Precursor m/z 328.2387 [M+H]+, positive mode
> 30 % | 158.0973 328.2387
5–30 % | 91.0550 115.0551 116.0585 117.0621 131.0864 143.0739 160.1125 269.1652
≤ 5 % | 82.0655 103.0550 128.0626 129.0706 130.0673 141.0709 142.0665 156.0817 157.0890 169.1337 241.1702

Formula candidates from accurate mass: C20H29N3O (+1.1 ppm), C10H27F2N9O (+2.3 ppm), C15H29F4N3 (+5.1 ppm); 12 CHNOPSFCl formulas within 10 ppm. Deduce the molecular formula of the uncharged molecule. C20H29N3O. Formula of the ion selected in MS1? C20H30N3O+. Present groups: amide, tertiary amine, nitrile, benzene ring, piperidine. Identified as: 1-{[2-(1-cyano-1-methylethyl)phenyl]methyl}-N-(propan-2-yl)piperidine-4-carboxamide. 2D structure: CC(C)(C#N)c1ccccc1CN1CCC(C(=O)NC(C)C)CC1. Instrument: Bruker timsTOF Pro 2. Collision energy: stepped 20/40/60 eV. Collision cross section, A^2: 181.5.
